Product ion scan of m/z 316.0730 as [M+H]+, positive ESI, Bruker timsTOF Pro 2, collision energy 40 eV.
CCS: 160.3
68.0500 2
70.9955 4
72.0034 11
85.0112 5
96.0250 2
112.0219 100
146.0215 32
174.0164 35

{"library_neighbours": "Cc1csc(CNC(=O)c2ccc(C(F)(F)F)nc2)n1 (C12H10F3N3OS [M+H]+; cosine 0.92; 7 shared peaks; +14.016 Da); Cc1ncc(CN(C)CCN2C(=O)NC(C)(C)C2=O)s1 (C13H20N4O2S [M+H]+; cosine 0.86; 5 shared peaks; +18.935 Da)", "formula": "C13H12F3N3OS", "precursor_ion": "C13H13F3N3OS+", "smiles": "Cc1csc(CN(C)C(=O)c2cccnc2C(F)(F)F)n1"}
